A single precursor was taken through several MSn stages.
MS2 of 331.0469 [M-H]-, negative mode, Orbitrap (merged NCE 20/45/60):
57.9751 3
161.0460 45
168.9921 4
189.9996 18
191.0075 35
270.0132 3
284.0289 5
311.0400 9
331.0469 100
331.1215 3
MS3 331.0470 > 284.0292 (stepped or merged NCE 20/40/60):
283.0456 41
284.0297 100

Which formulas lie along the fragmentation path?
C15H9F2N4OS- -(CH2FN)-> C14H7FN3OS-
Question: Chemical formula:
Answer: C15H10F2N4OS
Question: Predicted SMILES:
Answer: n1c(-c2ccc(F)cc2F)csc1NC(=O)c1cncc(C)n1
